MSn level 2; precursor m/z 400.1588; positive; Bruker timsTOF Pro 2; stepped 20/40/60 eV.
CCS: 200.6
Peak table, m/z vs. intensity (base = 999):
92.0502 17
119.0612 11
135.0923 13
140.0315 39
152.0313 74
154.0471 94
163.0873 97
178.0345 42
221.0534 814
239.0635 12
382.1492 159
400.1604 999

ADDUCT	[M+H]+
NEUTRAL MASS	399.1507
PRECURSOR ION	C20H20F2N5O2+
FRAGMENTS	382.1492 C20H18F2N5O+; 221.0534 C11H7F2N2O+
NEUTRAL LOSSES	H2O (water) to 382.1492
FORMULA	C20H19F2N5O2
RDBE	13
GROUPS	amide; aniline nitrogen; benzene ring; pyridine; morpholine; pyrazole; aryl fluoride
SMILES	Cc1cc(C(=O)Nc2ccc(N3CCOCC3)cn2)nn1-c1c(F)cccc1F
